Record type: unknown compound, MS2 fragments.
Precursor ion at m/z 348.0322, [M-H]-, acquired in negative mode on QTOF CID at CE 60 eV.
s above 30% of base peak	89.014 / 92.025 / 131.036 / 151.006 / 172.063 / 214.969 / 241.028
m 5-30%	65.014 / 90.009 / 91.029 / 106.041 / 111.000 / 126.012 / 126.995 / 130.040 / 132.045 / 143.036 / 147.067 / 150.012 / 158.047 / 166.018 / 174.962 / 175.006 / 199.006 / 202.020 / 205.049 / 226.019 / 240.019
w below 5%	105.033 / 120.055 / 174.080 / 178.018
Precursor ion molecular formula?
C14H11ClN5O2S-
Single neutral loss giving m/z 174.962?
C8H7N5
Neutral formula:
C14H12ClN5O2S
RDBE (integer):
11
Present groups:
aniline nitrogen, sulfonamide, benzene ring, pyrazole, pyrimidine, aryl chloride
Assigned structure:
Cn1cc(-c2ccnc(NS(=O)(=O)c3ccc(Cl)cc3)n2)cn1
Proposed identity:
4-chloro-N-[4-(1-methyl-1H-pyrazol-4-yl)pyrimidin-2-yl]benzene-1-sulfonamide
